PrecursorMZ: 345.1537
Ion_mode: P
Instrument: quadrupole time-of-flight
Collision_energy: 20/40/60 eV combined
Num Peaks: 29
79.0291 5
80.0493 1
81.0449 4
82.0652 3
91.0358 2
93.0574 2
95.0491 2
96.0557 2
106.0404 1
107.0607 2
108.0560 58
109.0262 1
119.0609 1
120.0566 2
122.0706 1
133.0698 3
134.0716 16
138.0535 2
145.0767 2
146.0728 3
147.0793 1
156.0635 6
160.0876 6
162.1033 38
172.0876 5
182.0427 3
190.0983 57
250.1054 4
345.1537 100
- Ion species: [M+H]+
- Anyone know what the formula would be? C15H19F3N4O2
- Name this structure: 1-[1-(pyrazin-2-yl)piperidine-4-carbonyl]-3-(trifluoromethyl)pyrrolidin-3-ol
- Any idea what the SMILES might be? O=C(C1CCN(c2cnccn2)CC1)N1CCC(O)(C(F)(F)F)C1
